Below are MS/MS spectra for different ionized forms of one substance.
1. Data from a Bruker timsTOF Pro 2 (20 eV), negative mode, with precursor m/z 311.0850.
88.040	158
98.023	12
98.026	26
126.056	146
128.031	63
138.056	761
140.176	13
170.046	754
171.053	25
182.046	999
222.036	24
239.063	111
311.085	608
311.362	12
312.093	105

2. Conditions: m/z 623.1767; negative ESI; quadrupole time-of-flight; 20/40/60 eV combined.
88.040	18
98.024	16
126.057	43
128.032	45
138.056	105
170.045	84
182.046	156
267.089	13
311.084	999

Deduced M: 312.0923 from 311.0850 as [M-H]-, 312.0920 from 623.1767 as [2M-H]-.
Formula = C14H14F2N2O4
Fragments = from the [M-H]- precursor, 182.046 C8H8NO4-; 170.046 C7H8NO4-; 138.056 C7H8NO2-; 126.056 C6H8NO2-; 88.040 C3H6NO2-
Smiles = CC(NC(=O)C1CC(=O)N(c2ccc(F)cc2F)C1)C(=O)O
